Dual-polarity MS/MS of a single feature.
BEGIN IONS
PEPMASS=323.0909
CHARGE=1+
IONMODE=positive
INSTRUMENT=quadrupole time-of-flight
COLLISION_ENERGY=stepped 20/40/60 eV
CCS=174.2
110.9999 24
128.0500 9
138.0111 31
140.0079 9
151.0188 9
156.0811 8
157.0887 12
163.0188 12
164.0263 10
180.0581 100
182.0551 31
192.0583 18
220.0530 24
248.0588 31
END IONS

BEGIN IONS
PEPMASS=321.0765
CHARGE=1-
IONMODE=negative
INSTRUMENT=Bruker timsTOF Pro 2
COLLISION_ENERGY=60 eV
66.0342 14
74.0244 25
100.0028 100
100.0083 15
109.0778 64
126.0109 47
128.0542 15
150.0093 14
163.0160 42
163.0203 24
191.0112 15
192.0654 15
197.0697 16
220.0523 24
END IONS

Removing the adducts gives 322.0836 from 323.0909 as [M+H]+; 322.0838 from 321.0765 as [M-H]-.
Provide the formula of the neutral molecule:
C14H15ClN4O3
Annotate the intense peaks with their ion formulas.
from the [M+H]+ precursor, 248.0588 C12H11ClN3O+; 110.9999 C6H4Cl+
In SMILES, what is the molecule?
CCCc1c(C(=O)NCC(=O)O)nnn1-c1cccc(Cl)c1
